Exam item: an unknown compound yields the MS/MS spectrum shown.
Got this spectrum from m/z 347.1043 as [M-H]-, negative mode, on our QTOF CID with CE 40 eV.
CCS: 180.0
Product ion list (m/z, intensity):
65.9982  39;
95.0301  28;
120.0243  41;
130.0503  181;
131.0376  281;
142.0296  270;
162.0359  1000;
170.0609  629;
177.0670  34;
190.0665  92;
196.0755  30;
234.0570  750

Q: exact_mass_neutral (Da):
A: 348.1121
Q: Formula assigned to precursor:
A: C17H16FN2O5-
Q: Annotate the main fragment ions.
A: 170.0609 C11H8NO-; 162.0359 C9H5FNO-; 142.0296 C9H4NO-; 131.0376 C8H5NO-; 130.0503 C5H8NO3-
Q: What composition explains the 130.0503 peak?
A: C5H8NO3-
Q: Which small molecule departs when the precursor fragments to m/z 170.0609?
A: C6H8FNO4
Q: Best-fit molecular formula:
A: C17H17FN2O5
Q: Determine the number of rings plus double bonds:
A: 10
Q: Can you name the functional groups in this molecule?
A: carboxylic acid; amide; benzene ring; morpholine; aryl fluoride
Q: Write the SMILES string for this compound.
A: O=C(O)C1COCCN1C(=O)CCc1ncc(-c2ccccc2F)o1
